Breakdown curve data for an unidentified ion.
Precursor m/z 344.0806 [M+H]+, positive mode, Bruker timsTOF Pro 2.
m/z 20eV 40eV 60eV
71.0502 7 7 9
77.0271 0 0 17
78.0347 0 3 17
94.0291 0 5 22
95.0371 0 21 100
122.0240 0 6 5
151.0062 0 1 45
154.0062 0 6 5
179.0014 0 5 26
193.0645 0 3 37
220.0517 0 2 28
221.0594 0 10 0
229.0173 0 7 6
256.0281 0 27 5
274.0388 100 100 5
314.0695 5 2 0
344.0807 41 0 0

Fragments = 274.0388 C13H9ClN3O2+, 256.0281 C13H7ClN3O+, 179.0014 C8H4ClN2O+, 151.0062 C7H4ClN2+, 94.0291 C5H4NO+, 78.0347 C5H4N+, 77.0271 C5H3N+
Formula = C17H14ClN3O3
Smiles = N#Cc1ccc(NC(=O)c2ccnc(OC3CCOC3)c2)cc1Cl
